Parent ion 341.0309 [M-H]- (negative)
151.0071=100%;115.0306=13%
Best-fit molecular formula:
C13H15ClN4OS2
Rings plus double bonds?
8
Molecular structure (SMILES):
CC(C)NC(=O)CSc1nnc(Nc2ccccc2Cl)s1
MS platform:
Bruker timsTOF Pro 2
Collision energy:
40 eV
Collision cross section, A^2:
179.8
